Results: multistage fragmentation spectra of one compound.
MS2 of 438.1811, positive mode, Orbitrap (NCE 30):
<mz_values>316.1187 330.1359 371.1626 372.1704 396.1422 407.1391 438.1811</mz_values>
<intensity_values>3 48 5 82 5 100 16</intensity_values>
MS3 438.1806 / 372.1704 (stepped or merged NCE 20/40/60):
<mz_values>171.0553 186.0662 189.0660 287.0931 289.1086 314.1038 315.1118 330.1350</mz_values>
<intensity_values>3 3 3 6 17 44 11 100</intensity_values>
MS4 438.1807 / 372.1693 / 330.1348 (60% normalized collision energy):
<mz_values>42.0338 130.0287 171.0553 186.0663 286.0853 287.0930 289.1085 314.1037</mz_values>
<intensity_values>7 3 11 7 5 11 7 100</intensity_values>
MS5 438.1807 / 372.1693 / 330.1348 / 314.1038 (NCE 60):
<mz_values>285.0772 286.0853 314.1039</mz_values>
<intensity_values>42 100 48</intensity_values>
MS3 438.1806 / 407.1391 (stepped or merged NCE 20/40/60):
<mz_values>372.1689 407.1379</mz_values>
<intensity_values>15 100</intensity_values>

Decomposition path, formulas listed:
C22H25ClN7O+, minus CH5N gives C21H20ClN6O+
ADDUCT	[M+H]+
FORMULA	C22H24ClN7O
SMILES	CNC(=O)c1ccccc1Nc1nc(Nc2ccc(N3CCNCC3)cc2)ncc1Cl
